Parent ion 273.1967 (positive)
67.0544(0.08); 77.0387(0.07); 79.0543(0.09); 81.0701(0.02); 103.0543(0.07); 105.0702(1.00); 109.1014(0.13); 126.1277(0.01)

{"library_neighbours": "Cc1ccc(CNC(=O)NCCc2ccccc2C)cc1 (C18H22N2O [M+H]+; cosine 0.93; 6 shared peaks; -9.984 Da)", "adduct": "[M+H]+", "formula": "C17H24N2O", "precursor_ion": "C17H25N2O+", "fragments": "109.1014 C8H13+; 105.0702 C8H9+; 79.0543 C6H7+; 77.0387 C6H5+; 67.0544 C5H7+", "smiles": "CC(NC(=O)NCCC1=CCCCC1)c1ccccc1", "name": "3-[2-(cyclohex-1-en-1-yl)ethyl]-1-(1-phenylethyl)urea", "instrument": "Bruker timsTOF Pro 2", "collision_energy": "40 eV", "ccs": "166.9"}
